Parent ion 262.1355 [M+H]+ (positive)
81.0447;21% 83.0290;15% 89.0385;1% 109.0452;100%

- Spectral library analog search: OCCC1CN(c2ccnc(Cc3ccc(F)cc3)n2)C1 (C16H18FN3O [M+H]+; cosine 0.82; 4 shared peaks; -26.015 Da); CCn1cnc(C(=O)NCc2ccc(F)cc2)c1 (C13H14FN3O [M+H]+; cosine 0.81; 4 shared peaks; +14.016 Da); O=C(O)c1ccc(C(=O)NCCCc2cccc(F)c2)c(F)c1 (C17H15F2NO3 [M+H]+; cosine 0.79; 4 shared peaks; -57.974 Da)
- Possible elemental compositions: C16H20ClN (-0.8 ppm), C14H16FN3O (+1.9 ppm), C12H21FNO2P (-4.5 ppm), C14H19N3S (-6.7 ppm), C9H19N5O2S (+8.7 ppm); 12 CHNOPSFCl formulas within 10 ppm
- So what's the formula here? C14H16FN3O
- Elemental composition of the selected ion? C14H17FN3O+
- Which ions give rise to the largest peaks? 109.0452 C7H6F+, 81.0447 C4H5N2+
- Connectivity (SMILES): CCC(C(=O)NCc1ncc[nH]1)c1ccc(F)cc1
- Identity: 2-(4-fluorophenyl)-N-[(1H-imidazol-2-yl)methyl]butanamide
- MS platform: Bruker timsTOF Pro 2
- CE: 60 eV
- Collision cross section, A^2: 164.4
